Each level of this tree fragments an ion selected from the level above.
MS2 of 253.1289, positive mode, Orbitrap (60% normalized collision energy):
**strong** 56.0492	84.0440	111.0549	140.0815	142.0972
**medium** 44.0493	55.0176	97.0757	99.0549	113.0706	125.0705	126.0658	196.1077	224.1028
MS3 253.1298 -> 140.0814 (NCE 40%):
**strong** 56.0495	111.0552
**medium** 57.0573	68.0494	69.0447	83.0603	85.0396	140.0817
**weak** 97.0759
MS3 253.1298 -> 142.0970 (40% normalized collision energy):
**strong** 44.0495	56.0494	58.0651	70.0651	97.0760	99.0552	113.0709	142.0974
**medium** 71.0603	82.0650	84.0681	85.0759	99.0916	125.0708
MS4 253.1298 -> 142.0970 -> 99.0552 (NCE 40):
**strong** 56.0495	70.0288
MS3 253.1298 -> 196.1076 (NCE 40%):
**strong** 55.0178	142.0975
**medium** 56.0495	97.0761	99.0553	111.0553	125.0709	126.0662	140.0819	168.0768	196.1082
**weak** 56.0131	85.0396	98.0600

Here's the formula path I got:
C11H17N4O3+ -(C5H7NO2)-> C6H10N3O+
C11H17N4O3+ -(C5H5NO2)-> C6H12N3O+ -(C2H5N)-> C4H7N2O+
C11H17N4O3+ -(C2H3NO)-> C9H14N3O2+
ADDUCT: [M+H]+
FORMULA: C11H16N4O3
SMILES: N1CC(C(=O)N2CCN3C(=O)NCC3C2)CC1=O
